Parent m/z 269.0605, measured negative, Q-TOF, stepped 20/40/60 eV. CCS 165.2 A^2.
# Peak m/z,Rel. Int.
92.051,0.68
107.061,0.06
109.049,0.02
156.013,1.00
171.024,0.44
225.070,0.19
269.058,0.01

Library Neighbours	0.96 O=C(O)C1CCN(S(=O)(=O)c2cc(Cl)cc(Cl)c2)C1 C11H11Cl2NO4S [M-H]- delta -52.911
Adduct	[M-H]-
Formula	C11H14N2O4S
Neutral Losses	CO2 (carbon dioxide) to 225.070
Groups	carboxylic acid; sulfonamide; pyridine
Smiles	C1C(NS(=O)(=O)c2ccc(C)nc2)CC1C(=O)O
